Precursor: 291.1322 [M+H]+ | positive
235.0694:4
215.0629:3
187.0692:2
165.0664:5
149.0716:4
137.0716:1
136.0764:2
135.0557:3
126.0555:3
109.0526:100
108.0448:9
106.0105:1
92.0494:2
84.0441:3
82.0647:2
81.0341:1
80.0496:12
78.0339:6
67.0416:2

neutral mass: 290.1242
candidate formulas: C6H17F3N8S (+0.1 ppm), C13H17F3N2O2 (+2.5 ppm), C10H19ClN6O2 (-3.0 ppm), C8H18ClF3N6 (+5.4 ppm); 26 CHNOPSFCl formulas within 10 ppm
formula: C13H17F3N2O2
fragments: 165.0664 C8H9N2O2+; 109.0526 C6H7NO+; 108.0448 C6H6NO+; 80.0496 C5H6N+; 78.0339 C5H4N+
smiles: CC(C)CN(CC(F)(F)F)C(=O)c1ccn(C)c(=O)c1
instrument: Bruker timsTOF Pro 2
collision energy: 60 eV
ccs: 164.3
